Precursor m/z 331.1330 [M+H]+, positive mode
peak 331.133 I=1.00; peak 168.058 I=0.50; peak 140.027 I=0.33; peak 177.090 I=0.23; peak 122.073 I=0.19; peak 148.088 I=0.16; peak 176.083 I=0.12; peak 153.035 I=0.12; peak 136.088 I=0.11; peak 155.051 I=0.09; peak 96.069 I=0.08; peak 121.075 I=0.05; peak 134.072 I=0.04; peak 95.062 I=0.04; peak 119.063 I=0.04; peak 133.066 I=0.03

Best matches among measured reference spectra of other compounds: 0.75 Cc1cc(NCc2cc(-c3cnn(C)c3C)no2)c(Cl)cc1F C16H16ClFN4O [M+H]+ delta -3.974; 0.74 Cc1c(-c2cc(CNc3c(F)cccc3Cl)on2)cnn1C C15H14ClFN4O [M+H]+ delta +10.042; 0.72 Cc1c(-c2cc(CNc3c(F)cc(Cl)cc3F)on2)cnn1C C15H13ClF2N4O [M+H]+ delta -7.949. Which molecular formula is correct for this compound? C17H19ClN4O. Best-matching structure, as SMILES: CCc1ccc(NCc2cc(-c3cnn(C)c3C)no2)cc1Cl. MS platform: Bruker timsTOF Pro 2. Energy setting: 20/40/60 eV combined. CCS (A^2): 188.7.
